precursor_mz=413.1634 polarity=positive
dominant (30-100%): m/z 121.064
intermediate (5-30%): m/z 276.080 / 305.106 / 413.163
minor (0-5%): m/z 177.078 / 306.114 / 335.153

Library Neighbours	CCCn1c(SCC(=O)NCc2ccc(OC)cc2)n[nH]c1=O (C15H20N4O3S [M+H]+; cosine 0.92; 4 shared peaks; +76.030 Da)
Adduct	[M+H]+
Neutral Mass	412.1569
Candidate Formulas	C17H30Cl2F4O2 (+0.5 ppm), C21H24N4O3S (-1.9 ppm), C20H29Cl2F3O (+3.3 ppm), C18H25ClF4N2O2 (+5.0 ppm); 81 CHNOPSFCl formulas within 5 ppm
Formula	C21H24N4O3S
Fragments	305.106 C14H17N4O2S+; 276.080 C13H14N3O2S+; 121.064 C8H9O+
Smiles	COc1ccc(CNC(=O)CSc2nnc(COc3ccccc3C)n2C)cc1
Name	N-(4-methoxybenzyl)-2-({4-methyl-5-[(2-methylphenoxy)methyl]-4H-1,2,4-triazol-3-yl}sulfanyl)acetamide
Instrument	Orbitrap ID-X
Collision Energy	NCE 20
